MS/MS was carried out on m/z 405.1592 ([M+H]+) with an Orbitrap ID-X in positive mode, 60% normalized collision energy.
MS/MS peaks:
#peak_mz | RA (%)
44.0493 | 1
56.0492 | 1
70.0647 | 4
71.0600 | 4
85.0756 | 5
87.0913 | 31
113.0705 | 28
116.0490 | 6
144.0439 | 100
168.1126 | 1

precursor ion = C19H25N4O4S+
formula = C19H24N4O4S
smiles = CSCCC(NC(=O)N1CCN(C(=O)c2c[nH]c3ccccc23)CC1)C(=O)O
